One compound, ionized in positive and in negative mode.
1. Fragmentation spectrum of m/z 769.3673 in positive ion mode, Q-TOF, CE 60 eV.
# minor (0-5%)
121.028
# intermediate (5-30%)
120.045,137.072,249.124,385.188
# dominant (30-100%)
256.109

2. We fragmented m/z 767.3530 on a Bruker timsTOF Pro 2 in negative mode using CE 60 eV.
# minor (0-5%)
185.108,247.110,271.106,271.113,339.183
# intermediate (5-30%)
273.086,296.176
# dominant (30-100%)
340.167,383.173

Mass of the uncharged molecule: 384.1800 from 769.3673 as [2M+H]+; 384.1801 from 767.3530 as [2M-H]-.
{"formula": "C20H24N4O4", "fragments": "from the [2M+H]+ precursor, 256.109 C14H14N3O2+; 249.124 C13H17N2O3+; 137.072 C7H9N2O+; 120.045 C7H6NO+", "smiles": "CCCc1cc(C(=O)Nc2ccc(C(=O)N3CCC(C(=O)O)CC3)cc2)[nH]n1"}
